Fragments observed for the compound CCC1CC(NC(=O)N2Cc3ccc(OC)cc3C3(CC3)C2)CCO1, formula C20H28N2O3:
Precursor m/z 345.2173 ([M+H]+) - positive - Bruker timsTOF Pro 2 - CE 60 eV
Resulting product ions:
M/Z: 158.0735; 160.0763; 115.0546; 188.1076; 141.0707; 143.0499; 130.0779; 128.0625; 129.0699; 173.0846; 145.0890; 145.0648; 146.0669; 157.0656; 173.0968; 133.0652; 121.0650; 91.0548; 130.0658; 131.0493
I(rel): 100; 74; 52; 33; 32; 23; 20; 19; 19; 18; 15; 11; 11; 11; 9; 8; 8; 8; 6; 6
